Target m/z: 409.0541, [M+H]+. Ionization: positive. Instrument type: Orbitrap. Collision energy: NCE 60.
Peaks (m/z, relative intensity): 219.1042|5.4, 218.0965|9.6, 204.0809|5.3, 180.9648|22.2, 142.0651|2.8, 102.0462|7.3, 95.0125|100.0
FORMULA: C21H17BrN2O2
SMILES: O=C(NCC(c1ccc(Br)cc1)c1c[nH]c2ccccc12)c1ccco1
